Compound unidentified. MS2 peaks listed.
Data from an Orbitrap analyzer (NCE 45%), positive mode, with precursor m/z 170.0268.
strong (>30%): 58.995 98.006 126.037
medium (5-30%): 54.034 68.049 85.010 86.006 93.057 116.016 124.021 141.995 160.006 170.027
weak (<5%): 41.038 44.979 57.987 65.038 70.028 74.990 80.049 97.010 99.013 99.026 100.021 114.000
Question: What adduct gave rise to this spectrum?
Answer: [M+H]+
Question: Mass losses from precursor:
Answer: C2H4 (ethylene) to 141.995; CO2 (carbon dioxide) to 126.037
Question: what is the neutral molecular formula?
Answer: C7H7NO2S
Question: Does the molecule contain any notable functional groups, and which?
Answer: carboxylic acid, thiazole
Question: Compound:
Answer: 2-cyclopropyl-1,3-thiazole-5-carboxylic acid
Question: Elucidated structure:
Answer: c1(C(=O)O)cnc(C2CC2)s1
